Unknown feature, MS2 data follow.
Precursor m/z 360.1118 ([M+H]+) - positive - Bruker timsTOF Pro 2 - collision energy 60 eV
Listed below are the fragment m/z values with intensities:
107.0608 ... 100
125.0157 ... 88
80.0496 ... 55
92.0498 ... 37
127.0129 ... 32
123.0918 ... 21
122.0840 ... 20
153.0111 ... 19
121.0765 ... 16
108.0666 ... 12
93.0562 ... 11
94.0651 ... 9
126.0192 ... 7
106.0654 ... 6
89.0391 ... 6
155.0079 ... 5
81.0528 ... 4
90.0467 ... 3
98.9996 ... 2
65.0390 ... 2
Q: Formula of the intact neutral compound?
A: C18H18ClN3O3
Q: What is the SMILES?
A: CN(Cc1ccncc1)C(=O)CNC(=O)C1Cc2cc(Cl)ccc2O1
